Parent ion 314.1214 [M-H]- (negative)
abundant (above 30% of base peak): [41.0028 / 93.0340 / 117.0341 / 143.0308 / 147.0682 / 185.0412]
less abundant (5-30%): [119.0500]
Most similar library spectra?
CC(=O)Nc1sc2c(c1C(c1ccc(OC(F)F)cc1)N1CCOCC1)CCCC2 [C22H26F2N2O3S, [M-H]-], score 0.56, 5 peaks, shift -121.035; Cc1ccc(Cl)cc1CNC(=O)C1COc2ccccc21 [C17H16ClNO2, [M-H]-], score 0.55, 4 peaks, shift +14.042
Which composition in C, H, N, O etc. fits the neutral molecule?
C15H19F2NO4
2D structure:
O=C(O)CCCN1CCOC(c2ccc(OC(F)F)cc2)C1
Instrument:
Orbitrap ID-X
Collision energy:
NCE 60
